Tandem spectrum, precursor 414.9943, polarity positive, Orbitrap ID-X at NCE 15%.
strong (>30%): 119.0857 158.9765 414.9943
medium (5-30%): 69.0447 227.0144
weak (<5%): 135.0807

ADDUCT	[M+H]+
FORMULA	C18H14Cl4N2O
FRAGMENTS	227.0144 C10H9Cl2N2+; 158.9765 C7H5Cl2+; 69.0447 C3H5N2+
GROUPS	benzene ring, imidazole, aryl chloride
SMILES	Clc1ccc(C(Cn2ccnc2)OCc2c(Cl)cccc2Cl)c(Cl)c1
NAME	Isoconazole
